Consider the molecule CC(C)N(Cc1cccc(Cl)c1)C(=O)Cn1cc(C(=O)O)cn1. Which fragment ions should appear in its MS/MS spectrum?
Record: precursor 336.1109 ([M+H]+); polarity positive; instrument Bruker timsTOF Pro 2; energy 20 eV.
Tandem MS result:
mz	INTENSITY	label
125.016	100	C7H6Cl+
336.111	31	C16H19ClN3O3+
292.122	27	C15H19ClN3O+
294.065	15	C13H13ClN3O3+
250.075	5	C12H13ClN3O+
194.094	4
232.063	4	C12H11ClN3+
205.053	3
276.054	2	C13H11ClN3O2+
Ion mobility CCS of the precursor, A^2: 177.7
